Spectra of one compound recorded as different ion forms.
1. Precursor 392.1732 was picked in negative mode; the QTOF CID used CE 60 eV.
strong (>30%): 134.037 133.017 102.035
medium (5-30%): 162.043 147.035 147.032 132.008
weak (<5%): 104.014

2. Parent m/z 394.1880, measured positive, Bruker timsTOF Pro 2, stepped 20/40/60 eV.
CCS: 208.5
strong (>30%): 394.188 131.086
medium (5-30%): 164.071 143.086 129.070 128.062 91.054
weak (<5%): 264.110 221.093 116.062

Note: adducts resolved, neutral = 393.1805 from 392.1732 as [M-H]-, 393.1807 from 394.1880 as [M+H]+.
{"formula": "C21H23N5O3", "fragments": "from the [M-H]- precursor, 147.032 C6H3N4O-, 133.017 C5HN4O-, 102.035 C7H4N-", "smiles": "COc1ccc(-c2nnn(CC(=O)NC3CCCc4ccccc43)n2)cc1OC"}
